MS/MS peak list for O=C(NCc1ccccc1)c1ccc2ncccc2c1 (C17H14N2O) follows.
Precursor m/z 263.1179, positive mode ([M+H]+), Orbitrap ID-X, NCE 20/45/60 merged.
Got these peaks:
strong (>30%): 129.057 [C9H7N+] 130.065 [C9H8N+] 158.060 [C10H8NO+] 263.118 [C17H15N2O+]
medium (5-30%): 91.054 [C7H7+] 155.060 [C10H7N2+] 185.071 [C11H9N2O+] 261.102
